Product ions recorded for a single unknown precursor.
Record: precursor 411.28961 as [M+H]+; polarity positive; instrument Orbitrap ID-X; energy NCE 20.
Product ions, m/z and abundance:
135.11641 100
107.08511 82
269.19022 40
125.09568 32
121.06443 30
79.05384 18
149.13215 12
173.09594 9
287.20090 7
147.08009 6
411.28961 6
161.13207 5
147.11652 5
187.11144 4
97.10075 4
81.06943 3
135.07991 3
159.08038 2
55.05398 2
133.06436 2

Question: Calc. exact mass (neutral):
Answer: 410.2821
Question: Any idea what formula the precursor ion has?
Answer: C27H39O3+
Question: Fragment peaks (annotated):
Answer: 269.19022 C19H25O+, 173.09594 C12H13O+, 149.13215 C11H17+, 135.11641 C10H15+, 125.09568 C8H13O+, 121.06443 C8H9O+, 107.08511 C8H11+, 79.05384 C6H7+
Question: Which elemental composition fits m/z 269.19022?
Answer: C19H25O+
Question: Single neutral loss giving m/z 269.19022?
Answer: C8H14O2
Question: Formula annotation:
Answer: C27H38O3
Question: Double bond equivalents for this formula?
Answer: 9
Question: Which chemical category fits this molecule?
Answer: Steroids and steroid derivatives / Steroid esters
Question: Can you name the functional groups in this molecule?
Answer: ester, ketone, steroid-type tetracycle
Question: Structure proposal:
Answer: CC12C=CC(=O)C=C1CCC1C2CCC2(C)C(OC(=O)CCC3CCCC3)CCC12
Question: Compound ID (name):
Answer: Boldenone Cypionate
